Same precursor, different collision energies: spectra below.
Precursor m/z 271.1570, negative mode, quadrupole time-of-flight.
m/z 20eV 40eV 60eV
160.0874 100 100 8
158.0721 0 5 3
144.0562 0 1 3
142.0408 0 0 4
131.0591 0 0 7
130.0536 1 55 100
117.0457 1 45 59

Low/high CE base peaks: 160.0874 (C9H10N3-) / 130.0536 (C8H6N2-).
Adduct: [M-H]-
Fragments: 160.0874 C9H10N3-, 130.0536 C8H6N2-, 117.0457 C7H5N2-
Formula: C15H20N4O
Smiles: CN(Cc1nc2ccccc2[nH]1)C(=O)NC1CCCC1
